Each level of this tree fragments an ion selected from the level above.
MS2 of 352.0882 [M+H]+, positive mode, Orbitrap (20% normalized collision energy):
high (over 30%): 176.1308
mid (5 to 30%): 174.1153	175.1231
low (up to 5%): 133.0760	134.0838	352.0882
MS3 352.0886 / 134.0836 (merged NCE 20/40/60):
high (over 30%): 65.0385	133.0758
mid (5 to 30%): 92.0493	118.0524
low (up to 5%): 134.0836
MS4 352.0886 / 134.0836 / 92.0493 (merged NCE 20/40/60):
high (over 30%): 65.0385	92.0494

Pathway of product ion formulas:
C16H19ClN3O2S+, minus C8H9ClNO2S gives C8H10N2+, minus C2H4N gives C6H6N+
Composition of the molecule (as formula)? C16H18ClN3O2S
Putative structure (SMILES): CC1CN(C)c2ccccc2N(S(=O)(=O)c2cncc(Cl)c2)C1
